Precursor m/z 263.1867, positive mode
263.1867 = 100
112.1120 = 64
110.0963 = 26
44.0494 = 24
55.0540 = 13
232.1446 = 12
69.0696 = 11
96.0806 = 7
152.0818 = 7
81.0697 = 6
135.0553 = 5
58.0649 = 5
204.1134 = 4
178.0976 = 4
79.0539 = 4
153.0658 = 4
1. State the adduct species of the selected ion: [M+H]+
2. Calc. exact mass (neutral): 262.1794
3. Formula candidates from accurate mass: C14H22N4O (+0.2 ppm), C14H30S2 (+2.0 ppm), C11H23FN4O2 (-4.1 ppm)
4. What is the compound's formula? C14H22N4O
5. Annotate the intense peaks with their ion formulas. 232.1446 C13H18N3O+, 112.1120 C7H14N+, 110.0963 C7H12N+, 55.0540 C4H7+, 44.0494 C2H6N+
6. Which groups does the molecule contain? amide, primary amine, tertiary amine, pyridine, piperidine
7. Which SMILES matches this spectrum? CC1CC(NC(=O)c2ccnc(CN)c2)CCN1C
8. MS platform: Orbitrap ID-X
9. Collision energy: merged NCE 20/30/60
